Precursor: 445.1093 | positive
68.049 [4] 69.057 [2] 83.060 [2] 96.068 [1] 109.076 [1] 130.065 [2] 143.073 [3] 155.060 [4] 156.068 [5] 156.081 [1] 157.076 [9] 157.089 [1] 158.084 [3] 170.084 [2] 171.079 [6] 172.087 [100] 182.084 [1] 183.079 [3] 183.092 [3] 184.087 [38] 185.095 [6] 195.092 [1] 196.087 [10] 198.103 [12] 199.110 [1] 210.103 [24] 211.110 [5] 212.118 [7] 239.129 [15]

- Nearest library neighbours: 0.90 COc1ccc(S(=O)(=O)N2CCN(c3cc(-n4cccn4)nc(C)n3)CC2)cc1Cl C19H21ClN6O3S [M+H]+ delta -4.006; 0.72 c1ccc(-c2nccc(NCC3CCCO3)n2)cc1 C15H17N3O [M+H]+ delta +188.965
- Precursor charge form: [M+H]+
- Neutral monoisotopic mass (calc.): 444.1023
- Anyone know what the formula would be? C21H21ClN4O3S
- Assigned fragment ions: 239.129 C14H15N4+; 212.118 C13H14N3+; 210.103 C13H12N3+; 198.103 C12H12N3+; 196.087 C12H10N3+; 184.087 C11H10N3+; 172.087 C10H10N3+; 157.076 C10H9N2+
- Propose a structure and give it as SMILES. COc1ccc(Cl)cc1S(=O)(=O)N1CCN(c2ccc(-c3ccccc3)nn2)CC1
- Which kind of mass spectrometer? Orbitrap ID-X
- Collision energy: NCE 60
